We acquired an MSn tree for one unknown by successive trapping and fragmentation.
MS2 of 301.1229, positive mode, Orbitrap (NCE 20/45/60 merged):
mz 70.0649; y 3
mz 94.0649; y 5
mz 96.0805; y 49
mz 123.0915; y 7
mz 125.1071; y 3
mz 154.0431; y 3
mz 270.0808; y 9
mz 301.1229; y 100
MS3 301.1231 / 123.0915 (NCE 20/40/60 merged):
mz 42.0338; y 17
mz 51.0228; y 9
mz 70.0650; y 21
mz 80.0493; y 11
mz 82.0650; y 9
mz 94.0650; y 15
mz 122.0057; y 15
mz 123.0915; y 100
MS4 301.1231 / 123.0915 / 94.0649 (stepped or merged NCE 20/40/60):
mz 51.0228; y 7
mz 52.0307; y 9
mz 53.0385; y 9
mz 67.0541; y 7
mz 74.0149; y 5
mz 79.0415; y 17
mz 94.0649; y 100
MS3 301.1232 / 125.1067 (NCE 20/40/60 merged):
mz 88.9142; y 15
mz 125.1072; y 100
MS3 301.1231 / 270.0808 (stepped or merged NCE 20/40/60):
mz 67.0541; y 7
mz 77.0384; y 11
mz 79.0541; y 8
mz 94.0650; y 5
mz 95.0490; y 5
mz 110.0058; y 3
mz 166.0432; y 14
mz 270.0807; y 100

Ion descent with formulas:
C14H17N6S+, minus CH5N gives C13H12N5S+
Adduct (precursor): [M+H]+. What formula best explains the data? C14H16N6S. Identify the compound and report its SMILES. c1cc(-c2nn3c(C4CCN(C)CC4)nnc3s2)ccn1.
